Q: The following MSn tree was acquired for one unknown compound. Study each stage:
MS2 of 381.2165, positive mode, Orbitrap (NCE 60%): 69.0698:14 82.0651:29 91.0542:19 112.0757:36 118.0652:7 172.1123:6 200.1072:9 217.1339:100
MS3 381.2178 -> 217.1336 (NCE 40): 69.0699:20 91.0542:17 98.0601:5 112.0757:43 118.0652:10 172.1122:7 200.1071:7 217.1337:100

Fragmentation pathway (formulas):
C23H29N2O3+ -(C10H12O2)-> C13H17N2O+
Which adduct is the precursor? [M+H]+. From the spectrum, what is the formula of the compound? C23H28N2O3. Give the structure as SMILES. c1(C(Oc2cccc(C(C)C)c2)C(=O)N2CCC(C(N)=O)CC2)ccccc1.
